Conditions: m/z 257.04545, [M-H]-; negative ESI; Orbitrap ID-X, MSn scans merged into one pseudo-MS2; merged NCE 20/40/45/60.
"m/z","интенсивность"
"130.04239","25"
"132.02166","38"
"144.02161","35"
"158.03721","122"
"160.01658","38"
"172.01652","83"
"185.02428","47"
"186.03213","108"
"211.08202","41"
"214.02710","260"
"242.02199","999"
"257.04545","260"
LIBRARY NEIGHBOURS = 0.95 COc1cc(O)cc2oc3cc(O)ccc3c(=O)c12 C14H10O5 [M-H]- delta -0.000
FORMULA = C14H10O5
RDBE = 10
CLASS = Benzopyrans
SMILES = COc1cc(O)c2c(=O)c3cc(O)ccc3oc2c1
NAME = Gentisin
REPORTED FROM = Gentiana lutea, Calophyllum teysmannii, Swertia petiolata, among others
